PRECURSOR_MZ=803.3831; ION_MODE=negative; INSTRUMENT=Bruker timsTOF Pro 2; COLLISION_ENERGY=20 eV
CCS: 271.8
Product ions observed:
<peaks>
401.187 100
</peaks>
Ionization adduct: [2M-H]-
Write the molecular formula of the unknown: C25H26N2O3
Looking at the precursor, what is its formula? C50H51N4O6-
Annotate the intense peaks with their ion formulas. 401.187 C25H25N2O3-
